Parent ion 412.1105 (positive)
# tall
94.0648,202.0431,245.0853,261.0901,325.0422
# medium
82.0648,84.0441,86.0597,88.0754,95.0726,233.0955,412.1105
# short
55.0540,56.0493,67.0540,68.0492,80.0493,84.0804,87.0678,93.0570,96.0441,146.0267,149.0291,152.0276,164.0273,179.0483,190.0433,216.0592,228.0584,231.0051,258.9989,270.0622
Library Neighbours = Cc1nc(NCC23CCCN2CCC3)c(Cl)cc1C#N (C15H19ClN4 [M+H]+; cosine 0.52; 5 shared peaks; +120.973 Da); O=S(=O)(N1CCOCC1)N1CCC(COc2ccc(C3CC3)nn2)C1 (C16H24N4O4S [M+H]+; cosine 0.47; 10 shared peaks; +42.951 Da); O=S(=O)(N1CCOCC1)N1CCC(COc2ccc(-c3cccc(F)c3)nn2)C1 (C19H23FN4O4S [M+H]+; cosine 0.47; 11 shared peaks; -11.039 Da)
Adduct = [M+H]+
Formula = C16H21N5O4S2
Fragments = 325.0422 C12H13N4O3S2+; 261.0901 C10H17N2O4S+; 245.0853 C12H13N4S+; 202.0431 C10H8N3S+; 94.0648 C6H8N+
Diagnostic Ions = 84.0804 = tetrahydropyridinium (piperidine type)
Smiles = O=C(Nc1cccc2nsnc12)C1CCN(S(=O)(=O)N2CCOCC2)CC1
Name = N-(2,1,3-BENZOTHIADIAZOL-4-YL)-1-(MORPHOLINE-4-SULFONYL)PIPERIDINE-4-CARBOXAMIDE
Instrument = Orbitrap ID-X
Collision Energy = merged NCE 15/20/60
